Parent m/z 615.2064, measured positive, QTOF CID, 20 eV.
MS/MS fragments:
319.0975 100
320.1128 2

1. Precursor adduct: [2M+Na]+
2. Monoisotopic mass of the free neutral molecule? 296.1073
3. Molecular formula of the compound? C16H13FN4O
